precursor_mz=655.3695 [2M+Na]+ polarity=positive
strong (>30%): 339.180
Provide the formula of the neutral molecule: C17H24N4O2. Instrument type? Bruker timsTOF Pro 2. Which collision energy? 60 eV. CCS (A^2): 257.3.
